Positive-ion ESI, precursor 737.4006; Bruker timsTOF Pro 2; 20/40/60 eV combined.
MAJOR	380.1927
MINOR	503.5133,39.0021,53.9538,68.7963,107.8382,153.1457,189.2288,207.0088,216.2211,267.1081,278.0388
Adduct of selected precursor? [2M+Na]+
Predicted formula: C20H27N3O3
